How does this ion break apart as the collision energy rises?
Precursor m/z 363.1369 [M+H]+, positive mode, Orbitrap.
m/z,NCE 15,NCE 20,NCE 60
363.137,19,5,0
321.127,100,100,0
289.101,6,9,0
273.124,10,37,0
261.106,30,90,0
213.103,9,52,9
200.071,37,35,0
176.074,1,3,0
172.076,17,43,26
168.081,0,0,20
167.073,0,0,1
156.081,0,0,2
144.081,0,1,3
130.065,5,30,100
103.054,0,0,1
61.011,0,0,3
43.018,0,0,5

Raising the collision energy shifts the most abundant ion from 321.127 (C16H21N2O3S+) to 130.065 (C9H8N+).
1. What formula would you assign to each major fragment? 321.127 C16H21N2O3S+; 273.124 C15H17N2O3+; 261.106 C14H17N2OS+; 213.103 C13H13N2O+; 200.071 C12H10NO2+; 172.076 C11H10NO+; 130.065 C9H8N+
2. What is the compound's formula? C18H22N2O4S
3. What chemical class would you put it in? Organic acids and derivatives > Carboxylic acids and derivatives > Amino acids, peptides, and analogues
4. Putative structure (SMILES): COC(=O)C(CCSC)NC(=O)Cn1cc(C(C)=O)c2ccccc21
